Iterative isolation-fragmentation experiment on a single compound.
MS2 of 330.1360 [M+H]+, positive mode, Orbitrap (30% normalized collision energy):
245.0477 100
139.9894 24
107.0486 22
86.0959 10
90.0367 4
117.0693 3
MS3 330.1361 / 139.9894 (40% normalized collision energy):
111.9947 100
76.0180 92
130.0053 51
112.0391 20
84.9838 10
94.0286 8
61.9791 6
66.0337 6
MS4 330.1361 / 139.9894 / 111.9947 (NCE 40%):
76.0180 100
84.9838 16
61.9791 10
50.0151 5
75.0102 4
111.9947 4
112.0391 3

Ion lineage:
C18H21ClN3O+, minus C12H18N2 gives C6H3ClNO+, minus CO gives C5H3ClN+
FORMULA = C18H20ClN3O
SMILES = O=C(Nc1ccc(CN2CCCCC2)cc1)c1cccnc1Cl
